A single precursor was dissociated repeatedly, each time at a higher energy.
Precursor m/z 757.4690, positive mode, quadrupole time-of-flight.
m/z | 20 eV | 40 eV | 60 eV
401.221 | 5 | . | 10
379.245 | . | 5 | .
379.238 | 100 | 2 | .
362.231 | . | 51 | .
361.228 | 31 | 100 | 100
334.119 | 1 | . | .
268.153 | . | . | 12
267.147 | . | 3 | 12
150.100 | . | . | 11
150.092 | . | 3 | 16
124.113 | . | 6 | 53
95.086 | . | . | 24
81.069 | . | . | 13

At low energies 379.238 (C24H31N2O2+) dominates the spectrum; 361.228 (C24H29N2O+) does so at high energies.
1. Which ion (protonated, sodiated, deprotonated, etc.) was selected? [2M+H]+
2. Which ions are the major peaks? 379.238 C24H31N2O2+; 361.228 C24H29N2O+; 150.092 C9H12NO+; 124.113 C8H14N+; 95.086 C7H11+; 81.069 C6H9+
3. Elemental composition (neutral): C24H30N2O2
4. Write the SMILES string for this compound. O=C(NCC(Cc1ccccc1)c1ccccc1)N1CCC(O)(C2CC2)CC1
5. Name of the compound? 4-cyclopropyl-N-(2,3-diphenylpropyl)-4-hydroxypiperidine-1-carboxamide
